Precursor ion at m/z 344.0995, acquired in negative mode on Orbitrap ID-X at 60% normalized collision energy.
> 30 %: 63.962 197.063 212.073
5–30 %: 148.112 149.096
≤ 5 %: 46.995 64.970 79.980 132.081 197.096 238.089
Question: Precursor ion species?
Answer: [M-H]-
Question: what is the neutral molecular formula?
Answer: C15H23NO4S2
Question: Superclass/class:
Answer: Amino acids, peptides, and analogues
Question: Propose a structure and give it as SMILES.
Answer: CSCCC(NS(=O)(=O)c1ccc(C(C)(C)C)cc1)C(=O)O
Question: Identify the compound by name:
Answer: ((4-(tert-butyl)phenyl)sulfonyl)methionine
